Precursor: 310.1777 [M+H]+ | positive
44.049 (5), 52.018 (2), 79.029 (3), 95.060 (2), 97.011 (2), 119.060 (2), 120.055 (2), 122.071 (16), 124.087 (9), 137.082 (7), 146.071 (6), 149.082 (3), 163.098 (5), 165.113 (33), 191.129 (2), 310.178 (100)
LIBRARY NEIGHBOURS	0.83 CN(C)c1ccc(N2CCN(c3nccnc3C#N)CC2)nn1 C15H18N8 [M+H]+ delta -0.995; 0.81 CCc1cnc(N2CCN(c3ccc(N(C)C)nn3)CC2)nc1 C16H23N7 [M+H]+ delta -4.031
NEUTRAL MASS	309.1702
CANDIDATE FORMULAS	C16H19N7 (+0.7 ppm), C12H24FN3O5 (+1.4 ppm), C13H28FN3S2 (-1.4 ppm); 10 CHNOPSFCl formulas within 5 ppm
FORMULA	C16H19N7
FRAGMENTS	165.113 C8H13N4+; 163.098 C8H11N4+; 146.071 C8H8N3+; 137.082 C6H9N4+; 124.087 C6H10N3+; 122.071 C6H8N3+; 79.029 C4H3N2+; 44.049 C2H6N+
SMILES	CN(C)c1ccc(N2CCN(c3cnccc3C#N)CC2)nn1
INSTRUMENT	Orbitrap ID-X, MSn scans merged into one pseudo-MS2
COLLISION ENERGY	NCE 20/40/45/60 merged
